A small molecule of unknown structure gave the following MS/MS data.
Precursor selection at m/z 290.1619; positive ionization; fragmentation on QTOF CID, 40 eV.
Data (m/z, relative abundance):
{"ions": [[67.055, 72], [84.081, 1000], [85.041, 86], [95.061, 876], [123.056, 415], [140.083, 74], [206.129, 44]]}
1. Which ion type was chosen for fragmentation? [M+H]+
2. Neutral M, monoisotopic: 289.1539
3. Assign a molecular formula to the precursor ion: C14H20N5O2+
4. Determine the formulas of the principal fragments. 206.129 C11H16N3O+, 140.083 C6H10N3O+, 123.056 C6H7N2O+, 95.061 C5H7N2+, 85.041 C3H5N2O+, 84.081 C5H10N+, 67.055 C5H7+
5. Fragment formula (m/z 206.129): C11H16N3O+
6. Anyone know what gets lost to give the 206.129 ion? C3H4N2O
7. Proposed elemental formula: C14H19N5O2
8. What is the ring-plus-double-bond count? 8
9. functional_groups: amide, pyrazole
10. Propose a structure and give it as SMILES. Cn1nccc1CC(=O)NC1CCCC1Oc1cn[nH]c1
11. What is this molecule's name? 2-(1-methyl-1H-pyrazol-5-yl)-N-[(1S,2R)-2-(1H-pyrazol-4-yloxy)cyclopentyl]acetamide
